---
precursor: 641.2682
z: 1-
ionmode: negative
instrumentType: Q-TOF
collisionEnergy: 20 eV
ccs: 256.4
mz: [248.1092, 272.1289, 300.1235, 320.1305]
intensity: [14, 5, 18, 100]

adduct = [2M-H]-
formula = C17H20FNO4
fragments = 320.1305 C17H19FNO4-; 300.1235 C17H18NO4-; 272.1289 C16H18NO3-; 248.1092 C14H15FNO2-
smiles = CC(Oc1ccc(NC(=O)CC2=CCCCC2)cc1F)C(=O)O
